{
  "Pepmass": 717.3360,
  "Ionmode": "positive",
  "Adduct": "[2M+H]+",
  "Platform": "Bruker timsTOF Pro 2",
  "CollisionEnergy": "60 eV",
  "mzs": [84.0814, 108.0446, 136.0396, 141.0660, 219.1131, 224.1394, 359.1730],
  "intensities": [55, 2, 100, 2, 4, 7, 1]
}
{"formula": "C18H22N4O4", "fragments": "224.1394 C11H18N3O2+, 219.1131 C12H15N2O2+, 136.0396 C7H6NO2+, 84.0814 C5H10N+", "diagnostic_ions": "84.0814 = tetrahydropyridinium (piperidine type)", "smiles": "Cc1nc(O)ccc1C(=O)N1CCCCC1c1nnc(C2CCCO2)o1"}
